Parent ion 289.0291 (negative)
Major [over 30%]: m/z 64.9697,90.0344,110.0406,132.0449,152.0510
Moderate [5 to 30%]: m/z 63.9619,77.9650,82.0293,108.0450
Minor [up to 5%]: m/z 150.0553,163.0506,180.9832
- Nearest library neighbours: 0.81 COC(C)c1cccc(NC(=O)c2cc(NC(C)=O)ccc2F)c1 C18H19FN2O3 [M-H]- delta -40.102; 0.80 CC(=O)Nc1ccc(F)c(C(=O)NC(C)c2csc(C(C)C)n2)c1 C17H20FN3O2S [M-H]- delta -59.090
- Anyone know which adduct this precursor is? [M-H]-
- Candidate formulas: C13H7F5O2 (-0.8 ppm), C11H12F2N2OS2 (+1.6 ppm), C10H11FN2O5S (-3.1 ppm), C8H5F3N6O3 (-4.0 ppm), C10H8F2N2O6 (+4.6 ppm); 32 CHNOPSFCl formulas within 5 ppm
- Suggest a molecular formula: C10H11FN2O5S
- Deduced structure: CC(=O)Nc1ccc(S(=O)(=O)NCC(=O)O)c(F)c1
- Instrument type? Orbitrap ID-X
- Collision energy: NCE 60
